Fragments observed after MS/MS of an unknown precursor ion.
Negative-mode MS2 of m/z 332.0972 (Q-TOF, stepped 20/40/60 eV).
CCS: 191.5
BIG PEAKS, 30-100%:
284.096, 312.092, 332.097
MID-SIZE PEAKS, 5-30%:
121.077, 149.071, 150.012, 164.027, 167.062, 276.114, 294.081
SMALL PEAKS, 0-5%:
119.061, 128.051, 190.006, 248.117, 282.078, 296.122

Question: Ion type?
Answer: [M-H]-
Question: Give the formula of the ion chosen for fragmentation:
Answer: C17H16ClFN3O-
Question: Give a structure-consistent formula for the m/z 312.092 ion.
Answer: C17H15ClN3O-
Question: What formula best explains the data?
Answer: C17H17ClFN3O
Question: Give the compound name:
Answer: N-[(1R,2S)-2-(2-chloro-6-fluorophenyl)cyclopropyl]-4,5,6,7-tetrahydro-2H-indazole-3-carboxamide
Question: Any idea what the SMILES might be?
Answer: O=C(NC1CC1c1c(F)cccc1Cl)c1[nH]nc2c1CCCC2
